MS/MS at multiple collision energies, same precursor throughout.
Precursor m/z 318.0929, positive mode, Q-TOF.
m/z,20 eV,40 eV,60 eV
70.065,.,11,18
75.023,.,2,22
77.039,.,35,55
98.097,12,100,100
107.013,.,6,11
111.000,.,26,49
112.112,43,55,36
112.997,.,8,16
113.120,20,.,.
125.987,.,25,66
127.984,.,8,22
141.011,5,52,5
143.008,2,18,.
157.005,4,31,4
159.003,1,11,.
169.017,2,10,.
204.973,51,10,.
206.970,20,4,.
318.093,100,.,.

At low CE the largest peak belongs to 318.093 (C14H21ClNO3S+); by high CE, 98.097 (C6H12N+) is largest.
Q: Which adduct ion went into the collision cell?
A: [M+H]+
Q: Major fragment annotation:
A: 204.973 C7H6ClO3S+; 141.011 C7H6ClO+; 125.987 C6H3ClO+; 113.120 C7H15N+; 112.112 C7H14N+; 111.000 C6H4Cl+; 98.097 C6H12N+; 77.039 C6H5+
Q: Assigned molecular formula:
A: C14H20ClNO3S
Q: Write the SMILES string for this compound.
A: COc1cc(S(=O)(=O)N2CC(C)CC(C)C2)ccc1Cl
